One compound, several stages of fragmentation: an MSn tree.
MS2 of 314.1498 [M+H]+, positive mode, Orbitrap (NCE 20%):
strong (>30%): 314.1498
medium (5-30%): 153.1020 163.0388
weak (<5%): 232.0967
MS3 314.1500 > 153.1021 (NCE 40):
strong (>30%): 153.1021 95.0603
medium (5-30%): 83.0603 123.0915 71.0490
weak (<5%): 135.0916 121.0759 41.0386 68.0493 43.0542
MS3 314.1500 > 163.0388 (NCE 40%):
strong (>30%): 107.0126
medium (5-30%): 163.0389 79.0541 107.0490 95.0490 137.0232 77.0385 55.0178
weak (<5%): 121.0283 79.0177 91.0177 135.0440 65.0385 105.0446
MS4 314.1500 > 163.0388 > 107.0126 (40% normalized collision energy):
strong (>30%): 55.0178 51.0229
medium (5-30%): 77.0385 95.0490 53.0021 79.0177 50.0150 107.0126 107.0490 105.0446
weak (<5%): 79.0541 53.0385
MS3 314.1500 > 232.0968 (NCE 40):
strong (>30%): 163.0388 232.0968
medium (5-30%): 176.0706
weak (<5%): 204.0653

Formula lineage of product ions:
C17H20N3O3+ -(C8H13N3)-> C9H7O3+ -(C3H4O)-> C6H3O2+
C17H20N3O3+ -(C4H6N2)-> C13H14NO3+
1. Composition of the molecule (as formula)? C17H19N3O3
2. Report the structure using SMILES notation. Cc1cnn(CC2CN(C(=O)c3cccc4c3OCCO4)C2)c1
